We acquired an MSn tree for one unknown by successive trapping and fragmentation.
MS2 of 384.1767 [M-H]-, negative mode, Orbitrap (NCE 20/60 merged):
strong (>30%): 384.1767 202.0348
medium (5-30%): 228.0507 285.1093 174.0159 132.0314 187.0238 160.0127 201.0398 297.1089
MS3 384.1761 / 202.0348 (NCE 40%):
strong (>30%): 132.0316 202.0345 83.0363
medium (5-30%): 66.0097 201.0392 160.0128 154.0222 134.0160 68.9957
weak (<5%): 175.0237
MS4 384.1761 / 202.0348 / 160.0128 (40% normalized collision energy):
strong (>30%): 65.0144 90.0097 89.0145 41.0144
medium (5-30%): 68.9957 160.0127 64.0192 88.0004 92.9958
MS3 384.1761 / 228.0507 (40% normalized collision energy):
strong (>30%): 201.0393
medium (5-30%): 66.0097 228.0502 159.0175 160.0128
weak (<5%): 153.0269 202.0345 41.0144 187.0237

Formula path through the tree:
C16H21F3N7O-, minus C10H18N2O gives C6H3F3N5-, minus CH2N2 gives C5HF3N3-
C16H21F3N7O-, minus C8H16N2O gives C8H5F3N5-
1. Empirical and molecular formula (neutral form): C16H22F3N7O
2. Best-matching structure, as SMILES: CCCNC(=O)CN1CCC(Nc2cc(C(F)(F)F)nc3ncnn23)CC1
